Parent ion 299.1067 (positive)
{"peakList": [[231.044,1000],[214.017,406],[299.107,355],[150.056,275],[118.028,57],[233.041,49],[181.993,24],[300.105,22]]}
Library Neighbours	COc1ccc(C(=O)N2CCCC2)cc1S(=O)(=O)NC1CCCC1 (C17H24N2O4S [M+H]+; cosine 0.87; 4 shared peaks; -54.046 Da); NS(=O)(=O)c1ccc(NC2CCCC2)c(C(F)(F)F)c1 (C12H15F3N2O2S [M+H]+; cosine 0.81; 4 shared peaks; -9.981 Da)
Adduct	[M+H]+
Formula	C13H18N2O4S
Fragments	231.044 C8H11N2O4S+; 214.017 C8H8NO4S+; 150.056 C8H8NO2+; 118.028 C7H4NO+
Smiles	CONC(=O)c1cccc(S(=O)(=O)NC2CCCC2)c1
Instrument	Bruker timsTOF Pro 2
Collision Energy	20 eV
Ccs	176.0
